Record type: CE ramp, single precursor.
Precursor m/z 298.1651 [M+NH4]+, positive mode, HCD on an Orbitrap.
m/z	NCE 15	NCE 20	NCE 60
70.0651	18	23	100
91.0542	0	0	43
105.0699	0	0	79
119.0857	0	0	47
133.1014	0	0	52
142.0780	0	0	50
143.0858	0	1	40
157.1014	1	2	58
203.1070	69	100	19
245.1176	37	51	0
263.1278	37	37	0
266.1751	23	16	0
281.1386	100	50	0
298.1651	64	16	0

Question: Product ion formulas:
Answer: 281.1386 C15H21O5+; 263.1278 C15H19O4+; 245.1176 C15H17O3+; 203.1070 C13H15O2+; 157.1014 C12H13+; 143.0858 C11H11+; 142.0780 C11H10+; 133.1014 C10H13+
Question: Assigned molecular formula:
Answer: C15H20O5
Question: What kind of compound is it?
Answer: Prenol lipids / Terpene lactones
Question: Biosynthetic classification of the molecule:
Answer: Terpenoids; Sesquiterpenoids; Guaiane sesquiterpenoids
Question: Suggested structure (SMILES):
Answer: C1(C)CCC2C(=C)C(=O)OC2C(C)(O)C12CCC(=O)O2
